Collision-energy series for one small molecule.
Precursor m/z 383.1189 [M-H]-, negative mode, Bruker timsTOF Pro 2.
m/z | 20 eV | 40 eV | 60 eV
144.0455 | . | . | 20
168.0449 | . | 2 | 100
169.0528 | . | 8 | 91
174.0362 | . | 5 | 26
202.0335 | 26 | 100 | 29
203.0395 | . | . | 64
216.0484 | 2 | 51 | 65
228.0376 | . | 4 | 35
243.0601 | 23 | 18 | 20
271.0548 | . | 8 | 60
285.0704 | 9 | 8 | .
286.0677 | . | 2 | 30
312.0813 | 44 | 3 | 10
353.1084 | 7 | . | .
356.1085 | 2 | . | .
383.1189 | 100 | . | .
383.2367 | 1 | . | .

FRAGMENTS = 312.0813 C16H14N3O2S-; 271.0548 C14H11N2O2S-; 243.0601 C13H11N2OS-
FORMULA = C19H20N4O3S
SMILES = CC(=O)N1CC(NC(=O)c2cc(-c3cc(C)sc3C)nc3onc(C)c23)C1
